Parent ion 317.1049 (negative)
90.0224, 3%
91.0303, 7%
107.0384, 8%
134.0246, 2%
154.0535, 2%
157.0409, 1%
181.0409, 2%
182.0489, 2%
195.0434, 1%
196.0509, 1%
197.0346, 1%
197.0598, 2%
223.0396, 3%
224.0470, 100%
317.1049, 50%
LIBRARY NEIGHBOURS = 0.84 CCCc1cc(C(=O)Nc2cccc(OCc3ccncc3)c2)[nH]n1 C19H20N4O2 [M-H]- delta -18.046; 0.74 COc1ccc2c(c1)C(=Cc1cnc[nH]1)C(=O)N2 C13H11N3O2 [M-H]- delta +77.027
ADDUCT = [M-H]-
NEUTRAL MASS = 318.1117
CANDIDATE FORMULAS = C18H14N4O2 (+1.6 ppm), C17H18O6 (+5.8 ppm), C12H19ClN4O4 (+8.5 ppm); 61 CHNOPSFCl formulas within 10 ppm
FORMULA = C18H14N4O2
FRAGMENTS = 224.0470 C12H6N3O2-, 91.0303 C5H3N2-
SMILES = n1ccc(COc2cccc(NC(=O)c3cc(C#N)c[nH]3)c2)cc1
INSTRUMENT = Bruker timsTOF Pro 2
COLLISION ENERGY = stepped 20/40/60 eV
CCS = 183.4
